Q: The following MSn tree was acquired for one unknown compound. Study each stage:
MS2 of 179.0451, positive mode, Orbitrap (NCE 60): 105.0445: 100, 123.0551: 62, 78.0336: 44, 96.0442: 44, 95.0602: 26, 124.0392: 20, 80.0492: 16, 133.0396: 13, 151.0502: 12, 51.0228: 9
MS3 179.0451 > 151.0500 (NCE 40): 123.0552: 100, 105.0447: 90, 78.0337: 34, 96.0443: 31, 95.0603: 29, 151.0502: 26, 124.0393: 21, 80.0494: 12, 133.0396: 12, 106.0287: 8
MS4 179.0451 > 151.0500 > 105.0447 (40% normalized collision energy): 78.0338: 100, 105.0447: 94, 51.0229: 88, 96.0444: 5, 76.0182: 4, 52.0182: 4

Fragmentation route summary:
C8H7N2O3+ -(CO)-> C7H7N2O2+ -(CH2O2)-> C6H5N2+
ADDUCT: [M+H]+
FORMULA: C8H6N2O3
SMILES: O=C1Cc2c(C(=O)O)ccnc2N1
